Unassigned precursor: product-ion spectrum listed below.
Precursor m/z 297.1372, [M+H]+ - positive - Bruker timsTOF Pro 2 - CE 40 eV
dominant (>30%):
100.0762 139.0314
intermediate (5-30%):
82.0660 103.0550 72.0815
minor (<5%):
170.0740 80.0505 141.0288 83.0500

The [M+H]+ assignment implies a neutral mass of 297.1372 - 1.0073 = 296.1299 Da.
Accurate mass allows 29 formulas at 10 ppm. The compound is C15H21ClN2O2 (+2.6 ppm, 6 rings plus double bonds).
Annotated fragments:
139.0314 C8H8Cl+, loss of C7H14N2O2
103.0550 C8H7+, loss of C7H15ClN2O2
100.0762 C5H10NO+, loss of C10H12ClNO
82.0660 C5H8N+, loss of C10H14ClNO2
72.0815 C4H10N+, loss of C11H12ClNO2
Parts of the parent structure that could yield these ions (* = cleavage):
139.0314 *CCc1ccc(Cl)cc1
103.0550 *CCc1ccc(*)cc1
100.0762 *C1NCCOC1C
The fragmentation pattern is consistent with CC1OCCNC1C(=O)N(C)CCc1ccc(Cl)cc1, formula C15H21ClN2O2.
